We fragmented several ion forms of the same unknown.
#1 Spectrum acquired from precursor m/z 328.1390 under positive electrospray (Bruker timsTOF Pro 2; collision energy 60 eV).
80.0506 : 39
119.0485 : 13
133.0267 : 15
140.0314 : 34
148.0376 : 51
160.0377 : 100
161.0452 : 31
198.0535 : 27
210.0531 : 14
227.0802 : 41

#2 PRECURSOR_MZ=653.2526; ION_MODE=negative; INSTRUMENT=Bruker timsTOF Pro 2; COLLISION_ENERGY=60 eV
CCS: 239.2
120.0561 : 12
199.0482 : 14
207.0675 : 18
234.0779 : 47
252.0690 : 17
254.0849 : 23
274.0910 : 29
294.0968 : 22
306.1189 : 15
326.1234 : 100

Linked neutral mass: 327.1317 from 328.1390 as [M+H]+; 327.1299 from 653.2526 as [2M-H]-
Which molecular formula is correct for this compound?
C14H16F3N5O
Top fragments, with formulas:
from the [2M-H]- precursor, 326.1234 C14H15F3N5O-; 294.0968 C13H11F3N5-; 274.0910 C13H10F2N5-; 254.0849 C13H9FN5-; 120.0561 C6H6N3-
What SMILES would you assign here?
COC1CC(c2ncn[nH]2)N(Cc2ccc(C(F)(F)F)cn2)C1
Give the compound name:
2-{[(2S,4R)-4-methoxy-2-(1H-1,2,4-triazol-5-yl)pyrrolidin-1-yl]methyl}-5-(trifluoromethyl)pyridine
